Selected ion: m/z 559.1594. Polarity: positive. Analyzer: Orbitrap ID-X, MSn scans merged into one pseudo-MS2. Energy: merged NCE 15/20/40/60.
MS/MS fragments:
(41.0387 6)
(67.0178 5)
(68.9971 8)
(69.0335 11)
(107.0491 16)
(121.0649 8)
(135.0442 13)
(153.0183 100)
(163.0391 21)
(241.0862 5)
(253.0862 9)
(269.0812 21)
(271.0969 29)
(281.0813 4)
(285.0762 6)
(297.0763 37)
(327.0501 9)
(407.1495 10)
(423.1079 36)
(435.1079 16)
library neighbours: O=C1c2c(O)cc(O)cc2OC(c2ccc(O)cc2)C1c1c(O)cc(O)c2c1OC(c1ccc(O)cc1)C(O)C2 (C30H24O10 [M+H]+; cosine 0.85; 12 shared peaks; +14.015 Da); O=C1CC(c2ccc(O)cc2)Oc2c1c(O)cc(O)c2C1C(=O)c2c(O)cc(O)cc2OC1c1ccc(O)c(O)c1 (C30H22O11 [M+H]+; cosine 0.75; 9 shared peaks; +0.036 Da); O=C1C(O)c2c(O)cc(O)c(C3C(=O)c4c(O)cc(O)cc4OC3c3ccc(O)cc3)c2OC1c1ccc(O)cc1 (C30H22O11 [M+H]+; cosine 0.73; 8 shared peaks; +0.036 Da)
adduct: [M+H]+
neutral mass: 558.1526
formula: C31H26O10
fragments: 423.1079 C23H19O8+; 297.0763 C17H13O5+; 271.0969 C16H15O4+; 269.0812 C16H13O4+; 153.0183 C7H5O4+
diagnostic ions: 107.0491 = hydroxybenzyl
class: Phenylpropanoids and polyketides > Isoflavonoids > Pyranoisoflavonoids
smiles: c1(C2Oc3cc(O)c(C4C(=O)c5c(O)cc(O)cc5OC4c4ccc(OC)cc4)c(O)c3CC2O)ccc(O)cc1
